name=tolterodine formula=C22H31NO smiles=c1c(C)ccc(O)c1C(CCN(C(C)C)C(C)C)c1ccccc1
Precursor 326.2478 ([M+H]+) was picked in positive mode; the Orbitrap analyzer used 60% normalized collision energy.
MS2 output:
55.0175 / 62, 60.0805 / 69 [C3H10N+], 72.0804 / 281 [C4H10N+], 91.0539 / 500 [C7H7+], 93.0695 / 139 [C7H9+], 115.0539 / 110 [C9H7+], 117.0696 / 365 [C9H9+], 119.0853 / 589 [C9H11+], 121.0645 / 999 [C8H9O+], 129.0697 / 65 [C10H9+], 141.0694 / 52, 147.0803 / 636 [C10H11O+], 169.1014 / 105 [C13H13+], 179.0856 / 162 [C14H11+], 182.0726 / 321 [C13H10O+], 197.0961 / 659 [C14H13O+]
